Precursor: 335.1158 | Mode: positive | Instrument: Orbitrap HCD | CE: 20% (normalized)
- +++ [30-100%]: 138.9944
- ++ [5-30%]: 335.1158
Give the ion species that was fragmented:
[M+H]+
What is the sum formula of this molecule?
C17H19ClN2O3
What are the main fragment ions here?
138.9944 C7H4ClO+
If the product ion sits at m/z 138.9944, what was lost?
C10H16N2O2
Translate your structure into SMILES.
CC12CCC(C(=O)N(NC(=O)c3ccccc3Cl)C1=O)C2(C)C
What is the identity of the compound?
2-chloro-N-(1,8,8-trimethyl-2,4-dioxo-3-azabicyclo[3.2.1]oct-3-yl)benzamide
